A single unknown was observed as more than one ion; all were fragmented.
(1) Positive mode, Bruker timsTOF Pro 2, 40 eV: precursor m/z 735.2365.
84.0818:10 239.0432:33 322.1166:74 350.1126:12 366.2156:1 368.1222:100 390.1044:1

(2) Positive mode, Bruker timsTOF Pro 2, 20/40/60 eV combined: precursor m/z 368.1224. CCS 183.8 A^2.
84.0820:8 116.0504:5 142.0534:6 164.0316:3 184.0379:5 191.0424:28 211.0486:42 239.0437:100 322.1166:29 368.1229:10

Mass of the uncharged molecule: 367.1146 from 735.2365 as [2M+H]+; 367.1151 from 368.1224 as [M+H]+.
From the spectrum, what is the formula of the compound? C17H16F3N3O3. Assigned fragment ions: from the [2M+H]+ precursor, 368.1222 C17H17F3N3O3+; 322.1166 C16H15F3N3O+; 239.0432 C11H6F3N2O+; 84.0818 C5H10N+. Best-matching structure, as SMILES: O=C(O)C1CCCCN1C(=O)c1cccc(-n2ccc(C(F)(F)F)n2)c1.
